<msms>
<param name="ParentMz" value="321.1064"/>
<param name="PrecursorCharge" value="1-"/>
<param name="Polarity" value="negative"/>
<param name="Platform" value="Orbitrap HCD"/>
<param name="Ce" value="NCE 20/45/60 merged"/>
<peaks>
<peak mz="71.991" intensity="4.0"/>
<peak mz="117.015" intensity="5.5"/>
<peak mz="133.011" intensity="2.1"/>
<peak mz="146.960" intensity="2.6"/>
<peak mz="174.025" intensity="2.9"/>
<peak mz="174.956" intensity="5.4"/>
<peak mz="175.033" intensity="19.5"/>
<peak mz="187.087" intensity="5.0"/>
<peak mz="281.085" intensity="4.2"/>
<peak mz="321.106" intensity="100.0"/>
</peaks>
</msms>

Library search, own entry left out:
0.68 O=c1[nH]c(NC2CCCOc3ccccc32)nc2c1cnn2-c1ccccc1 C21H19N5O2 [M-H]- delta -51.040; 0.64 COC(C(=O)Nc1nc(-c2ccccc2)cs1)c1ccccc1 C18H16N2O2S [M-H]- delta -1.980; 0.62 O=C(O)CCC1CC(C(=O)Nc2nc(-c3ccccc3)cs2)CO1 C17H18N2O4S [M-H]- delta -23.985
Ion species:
[M-H]-
Which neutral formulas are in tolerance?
C19H18N2OS (-1.0 ppm), C13H17F3N2O4 (-1.1 ppm), C12H15FN8S (+3.8 ppm), C8H20F2N4O5S (+4.4 ppm), C7H21F2N6O2PS (-4.8 ppm); 29 CHNOPSFCl formulas within 5 ppm
State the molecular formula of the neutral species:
C19H18N2OS
What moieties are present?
amide, benzene ring, thiazole
Any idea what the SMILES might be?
CCC(C(=O)Nc1nc(-c2ccccc2)cs1)c1ccccc1
Name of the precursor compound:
2-phenyl-N-(4-phenyl-1,3-thiazol-2-yl)butanamide
